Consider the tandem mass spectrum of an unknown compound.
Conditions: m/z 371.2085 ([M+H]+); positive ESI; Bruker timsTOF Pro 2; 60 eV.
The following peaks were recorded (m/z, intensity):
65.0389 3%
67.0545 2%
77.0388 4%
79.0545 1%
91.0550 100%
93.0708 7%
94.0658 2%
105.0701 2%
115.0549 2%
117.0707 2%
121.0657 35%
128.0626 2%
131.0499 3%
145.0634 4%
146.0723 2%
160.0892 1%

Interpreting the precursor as [M+H]+ gives M = 371.2085 - 1.0073, i.e. 370.2012 Da.
Of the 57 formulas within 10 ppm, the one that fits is C20H26N4O3 (+2.0 ppm, RDBE 10).
The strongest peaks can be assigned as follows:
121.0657 C8H9O+, loss of C12H18N4O2
93.0708 C7H9+, loss of C13H18N4O3
91.0550 C7H7+, loss of C13H20N4O3
77.0388 C6H5+, loss of C14H22N4O3; phenyl
65.0389 C5H5+, loss of C15H22N4O3
Bond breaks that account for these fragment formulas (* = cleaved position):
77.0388 *c1ccccc1*
65.0389 *CC1(*)CCC1
In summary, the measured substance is COc1ccccc1C1(CNC(=O)c2cn(CC3(C)COC3)nn2)CCC1, of composition C20H26N4O3.
